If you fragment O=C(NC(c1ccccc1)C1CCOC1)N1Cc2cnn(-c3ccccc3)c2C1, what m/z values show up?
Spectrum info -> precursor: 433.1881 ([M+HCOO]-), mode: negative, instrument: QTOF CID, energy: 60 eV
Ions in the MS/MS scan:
strong (>30%): 130.066 [C9H8N-] 157.078 [C10H9N2-]
medium (5-30%): 128.051 [C9H6N-] 129.058 [C9H7N-]
weak (<5%): 91.030 [C5H3N2-] 92.050 156.070 [C10H8N2-] 168.058 [C10H6N3-]
Collision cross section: 207.6
